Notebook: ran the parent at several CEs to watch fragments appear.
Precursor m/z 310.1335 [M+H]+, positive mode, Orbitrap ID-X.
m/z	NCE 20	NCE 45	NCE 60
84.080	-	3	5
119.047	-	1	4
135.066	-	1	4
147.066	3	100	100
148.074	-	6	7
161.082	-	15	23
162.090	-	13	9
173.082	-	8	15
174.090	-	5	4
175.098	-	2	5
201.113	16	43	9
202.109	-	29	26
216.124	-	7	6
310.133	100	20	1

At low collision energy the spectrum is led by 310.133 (C13H20N5O2S+); at high energy, 147.066 (C7H7N4+) takes over.
Which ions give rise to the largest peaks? 202.109 C10H12N5+; 201.113 C11H13N4+; 173.082 C9H9N4+; 162.090 C8H10N4+; 161.082 C8H9N4+; 147.066 C7H7N4+. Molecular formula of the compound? C13H19N5O2S. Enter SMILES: CN(C1CCN(c2ncnc3[nH]ccc23)CC1)S(C)(=O)=O. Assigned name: N-methyl-N-(1-{7H-pyrrolo[2,3-d]pyrimidin-4-yl}piperidin-4-yl)methanesulfonamide.
